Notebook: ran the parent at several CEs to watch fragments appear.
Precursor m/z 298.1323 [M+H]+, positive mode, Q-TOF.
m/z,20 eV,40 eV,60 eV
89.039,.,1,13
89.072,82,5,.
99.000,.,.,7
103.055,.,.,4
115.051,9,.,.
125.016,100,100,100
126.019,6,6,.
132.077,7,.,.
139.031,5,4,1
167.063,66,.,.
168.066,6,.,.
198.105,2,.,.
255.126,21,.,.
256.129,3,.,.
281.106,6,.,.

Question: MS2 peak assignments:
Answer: 255.126 C13H20ClN2O+; 167.063 C10H12Cl+; 125.016 C7H6Cl+; 89.072 C3H9N2O+; 89.039 C7H5+
Question: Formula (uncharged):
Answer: C14H20ClN3O2
Question: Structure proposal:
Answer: CC(C)C(c1ccccc1Cl)N(C)C(=O)CNC(N)=O
